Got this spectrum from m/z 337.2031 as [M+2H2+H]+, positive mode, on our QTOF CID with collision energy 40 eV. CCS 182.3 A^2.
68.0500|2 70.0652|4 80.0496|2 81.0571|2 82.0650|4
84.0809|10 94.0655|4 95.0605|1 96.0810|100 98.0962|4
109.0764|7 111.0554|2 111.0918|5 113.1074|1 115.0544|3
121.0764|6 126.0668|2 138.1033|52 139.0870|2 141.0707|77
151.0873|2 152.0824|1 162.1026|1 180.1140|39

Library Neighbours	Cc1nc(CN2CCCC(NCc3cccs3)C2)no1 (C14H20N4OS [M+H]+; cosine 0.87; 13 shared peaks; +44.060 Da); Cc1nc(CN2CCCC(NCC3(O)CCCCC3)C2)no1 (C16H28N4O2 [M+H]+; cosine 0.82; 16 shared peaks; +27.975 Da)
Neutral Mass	332.1649
Formula	C17H21FN4O2
Precursor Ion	C17H26FN4O2+
Fragments	121.0764 C7H9N2+; 111.0918 C6H11N2+; 109.0764 C6H9N2+; 96.0810 C6H10N+; 84.0809 C5H10N+
Smiles	COCCN1C(=O)NC2CN(Cc3cc(F)ccc3C#N)CCC21
Name	2-{[(3aR,7aS)-1-(2-methoxyethyl)-2-oxo-octahydro-1H-imidazo[4,5-c]pyridin-5-yl]methyl}-4-fluorobenzonitrile
